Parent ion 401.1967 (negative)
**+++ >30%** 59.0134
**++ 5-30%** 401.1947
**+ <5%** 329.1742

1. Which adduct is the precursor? [M-H]-
2. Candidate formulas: C23H30O6 (-0.7 ppm), C16H36ClN2O5P (-2.6 ppm), C16H36ClFN4S2 (-3.5 ppm); 45 CHNOPSFCl formulas within 5 ppm
3. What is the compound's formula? C23H30O6
4. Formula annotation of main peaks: 329.1742 C20H25O4-; 59.0134 C2H3O2-
5. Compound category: Pregnane steroids
6. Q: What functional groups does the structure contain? ester, ketone, alcohol, steroid-type tetracycle
7. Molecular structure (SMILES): CC(=O)OCC(=O)C1(O)CCC2C3CCC4=CC(=O)C=CC4(C)C3C(O)CC21C
8. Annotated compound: prednisolone acetate
9. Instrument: Orbitrap ID-X
10. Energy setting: 20% (normalized)
